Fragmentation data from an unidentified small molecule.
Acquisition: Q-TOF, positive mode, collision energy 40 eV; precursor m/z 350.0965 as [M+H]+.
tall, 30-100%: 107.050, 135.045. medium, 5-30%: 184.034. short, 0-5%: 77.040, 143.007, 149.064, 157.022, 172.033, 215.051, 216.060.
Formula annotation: C18H17ClFNO3. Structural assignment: C(c1ccc(C(=O)O)cc1)N1CCOC(c2ccc(F)cc2Cl)C1. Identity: 4-{[2-(2-chloro-4-fluorophenyl)morpholin-4-yl]methyl}benzoic acid.
